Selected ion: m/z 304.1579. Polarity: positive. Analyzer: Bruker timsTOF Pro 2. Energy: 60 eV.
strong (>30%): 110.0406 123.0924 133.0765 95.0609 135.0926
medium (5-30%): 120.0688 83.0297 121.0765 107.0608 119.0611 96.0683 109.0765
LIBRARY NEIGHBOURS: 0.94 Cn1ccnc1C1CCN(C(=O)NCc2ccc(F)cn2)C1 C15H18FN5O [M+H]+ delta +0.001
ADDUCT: [M+H]+
CANDIDATE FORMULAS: C15H18FN5O (+3.6 ppm), C10H24F2N3O3P (-5.6 ppm), C18H17N5 (+7.3 ppm), C10H21N7O2S (+9.5 ppm), C14H26ClN3S (-9.8 ppm); 21 CHNOPSFCl formulas within 10 ppm
FORMULA: C15H18FN5O
RDBE: 9
SMILES: O=C(NCc1ncccc1F)N1CCC(c2nccn2C)C1
